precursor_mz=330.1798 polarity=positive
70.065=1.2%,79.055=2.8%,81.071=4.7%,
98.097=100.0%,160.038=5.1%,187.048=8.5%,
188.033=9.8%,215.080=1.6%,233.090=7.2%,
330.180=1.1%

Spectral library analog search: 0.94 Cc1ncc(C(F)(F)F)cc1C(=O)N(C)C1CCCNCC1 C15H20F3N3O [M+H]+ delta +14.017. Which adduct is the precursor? [M+H]+. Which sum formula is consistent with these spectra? C16H22F3N3O. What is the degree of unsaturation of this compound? 6. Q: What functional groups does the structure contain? amide; secondary amine; pyridine; trifluoromethyl. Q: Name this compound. N-(azepan-4-yl)-N-ethyl-2-methyl-5-(trifluoromethyl)pyridine-3-carboxamide. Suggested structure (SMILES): CCN(C(=O)c1cc(C(F)(F)F)cnc1C)C1CCCNCC1. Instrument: Bruker timsTOF Pro 2. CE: 40 eV. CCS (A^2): 176.3.
